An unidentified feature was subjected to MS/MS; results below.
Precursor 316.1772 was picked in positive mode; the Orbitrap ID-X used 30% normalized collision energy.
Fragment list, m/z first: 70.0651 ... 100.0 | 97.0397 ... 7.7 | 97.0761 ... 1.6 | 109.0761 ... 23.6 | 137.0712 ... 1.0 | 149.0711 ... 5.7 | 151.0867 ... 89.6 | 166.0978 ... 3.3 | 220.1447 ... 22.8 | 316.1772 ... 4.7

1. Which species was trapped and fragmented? [M+H]+
2. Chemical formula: C16H21N5O2
3. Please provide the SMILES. Cc1n[nH]c(C)c1CCC(=O)N1CCC(Oc2cccnn2)C1
